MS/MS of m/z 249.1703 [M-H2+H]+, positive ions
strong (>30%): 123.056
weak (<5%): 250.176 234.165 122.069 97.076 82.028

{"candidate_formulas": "C12H26O5 (+2.6 ppm), C13H22N4O (-2.7 ppm), C11H27N2O2P (-9.4 ppm); 5 CHNOPSFCl formulas within 10 ppm", "formula": "C13H22N4O", "precursor_ion": "C13H21N4O+", "smiles": "CCCN(C(=O)c1cnn(C)c1C)C1CCNC1", "instrument": "Bruker timsTOF Pro 2", "collision_energy": "20/40/60 eV combined"}
